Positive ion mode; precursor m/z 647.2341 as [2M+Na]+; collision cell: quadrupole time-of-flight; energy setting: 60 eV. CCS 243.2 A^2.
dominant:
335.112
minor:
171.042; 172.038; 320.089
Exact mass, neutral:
312.1222
Assigned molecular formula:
C16H16N4O3
Please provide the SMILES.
COc1ccc(C)cc1NC(=O)Cn1nc2ccccn2c1=O
